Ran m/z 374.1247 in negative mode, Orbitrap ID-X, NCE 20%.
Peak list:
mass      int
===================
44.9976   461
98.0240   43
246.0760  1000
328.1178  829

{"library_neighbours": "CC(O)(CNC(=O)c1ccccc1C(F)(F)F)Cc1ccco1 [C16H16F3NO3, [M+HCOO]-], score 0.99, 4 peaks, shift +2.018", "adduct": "[M+HCOO]-", "candidate_formulas": "C18H19NO5 (+0.5 ppm), C19H23NS2 (-2.1 ppm), C12H25Cl2N3O3 (-2.4 ppm); 22 CHNOPSFCl formulas within 5 ppm", "formula": "C18H19NO5", "fragments": "328.1178 C18H18NO5-; 246.0760 C13H12NO4-", "neutral_losses": "CH2O2 (formic acid from the adduct) to 328.1178", "rdbe": "10", "smiles": "COc1cccc2cc(C(=O)NCC(C)(O)Cc3ccco3)oc12"}
